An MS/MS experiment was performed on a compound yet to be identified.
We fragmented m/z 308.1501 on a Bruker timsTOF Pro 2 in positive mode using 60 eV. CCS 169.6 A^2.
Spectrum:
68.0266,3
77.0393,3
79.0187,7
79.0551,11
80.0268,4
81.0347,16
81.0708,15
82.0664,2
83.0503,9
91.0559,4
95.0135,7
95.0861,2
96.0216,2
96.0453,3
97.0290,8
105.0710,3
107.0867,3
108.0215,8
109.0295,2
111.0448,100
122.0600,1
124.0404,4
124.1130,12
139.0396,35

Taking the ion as [M+H]+, the neutral mass is 308.1501 - 1.0073 = 307.1428 Da.
Of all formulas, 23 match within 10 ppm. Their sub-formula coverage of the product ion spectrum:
C9H21N7O3S +0.5 ppm, 100%
C16H21NO5 +2.8 ppm, 100%
C14H18FN5O2 -5.3 ppm, 100%
C10H22N5O4P +6.1 ppm, 100%
C15H22N3O2P -7.0 ppm, 100%
Equal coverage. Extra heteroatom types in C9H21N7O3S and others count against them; C16H21NO5 stands (+2.8 ppm, RDBE 7).
Fragment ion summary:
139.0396 C7H7O3+, loss of C9H15NO2
124.1130 C8H14N+, loss of C8H8O5
111.0448 C6H7O2+, loss of C10H15NO3
83.0503 C5H7O+, loss of C11H15NO4
81.0708 C6H9+, loss of C10H13NO5
81.0347 C5H5O+, loss of C11H17NO4
79.0551 C6H7+, loss of C10H15NO5
The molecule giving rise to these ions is N1(C(=O)c2ccc(COC)o2)C(C(=O)O)CC2CCCCC21 (C16H21NO5).
